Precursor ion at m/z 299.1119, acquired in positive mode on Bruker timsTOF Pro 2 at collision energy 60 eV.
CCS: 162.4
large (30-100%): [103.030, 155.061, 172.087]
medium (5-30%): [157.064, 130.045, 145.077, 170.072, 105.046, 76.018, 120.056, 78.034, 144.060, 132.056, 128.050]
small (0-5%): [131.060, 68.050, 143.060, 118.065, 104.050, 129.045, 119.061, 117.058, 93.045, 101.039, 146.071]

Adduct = [M+H]+
Fragments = 172.087 C10H10N3+; 155.061 C7H8FN2O+; 144.060 C7H8F2N+; 132.056 C7H6N3+; 130.045 C6H6F2N+; 128.050 C6H7FNO+; 78.034 C5H4N+; 76.018 C5H2N+
Formula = C13H13F3N4O
Rdbe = 8
Smiles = N#Cc1cccnc1N1CCCC1C(=O)NCC(F)(F)F
